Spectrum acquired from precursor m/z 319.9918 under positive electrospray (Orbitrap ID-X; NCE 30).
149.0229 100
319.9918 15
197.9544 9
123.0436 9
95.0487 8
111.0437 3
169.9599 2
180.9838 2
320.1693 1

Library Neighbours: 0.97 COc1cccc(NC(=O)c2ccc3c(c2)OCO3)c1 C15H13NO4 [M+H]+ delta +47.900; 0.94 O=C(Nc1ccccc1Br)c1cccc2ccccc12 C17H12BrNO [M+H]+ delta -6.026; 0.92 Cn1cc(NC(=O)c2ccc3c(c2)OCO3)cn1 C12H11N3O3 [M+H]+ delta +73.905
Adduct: [M+H]+
Neutral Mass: 318.9844
Formula: C14H10BrNO3
Fragments: 197.9544 C7H5BrNO+; 149.0229 C8H5O3+; 123.0436 C7H7O2+
Smiles: O=C(Nc1cccc(Br)c1)c1ccc2c(c1)OCO2
Name: N-(3-bromophenyl)-1,3-benzodioxole-5-carboxamide
